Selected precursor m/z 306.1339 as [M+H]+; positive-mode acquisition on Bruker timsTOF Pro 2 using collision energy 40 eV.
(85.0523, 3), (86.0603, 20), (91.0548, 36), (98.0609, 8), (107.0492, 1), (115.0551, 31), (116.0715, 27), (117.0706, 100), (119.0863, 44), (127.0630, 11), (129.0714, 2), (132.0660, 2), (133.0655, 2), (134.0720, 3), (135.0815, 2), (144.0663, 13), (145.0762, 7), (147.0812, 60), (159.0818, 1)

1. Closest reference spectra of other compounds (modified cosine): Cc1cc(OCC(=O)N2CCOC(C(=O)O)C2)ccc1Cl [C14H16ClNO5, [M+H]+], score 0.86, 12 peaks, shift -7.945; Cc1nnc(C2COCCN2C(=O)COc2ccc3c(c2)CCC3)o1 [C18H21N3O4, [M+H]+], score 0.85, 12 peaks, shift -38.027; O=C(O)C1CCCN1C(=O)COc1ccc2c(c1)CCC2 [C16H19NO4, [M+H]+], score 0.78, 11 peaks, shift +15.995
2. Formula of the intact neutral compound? C16H19NO5
3. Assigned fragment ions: 147.0812 C10H11O+; 119.0863 C9H11+; 117.0706 C9H9+; 115.0551 C9H7+; 91.0548 C7H7+
4. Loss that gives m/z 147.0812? C6H9NO4
5. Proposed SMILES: O=C(O)C1COCCN1C(=O)COc1ccc2c(c1)CCC2
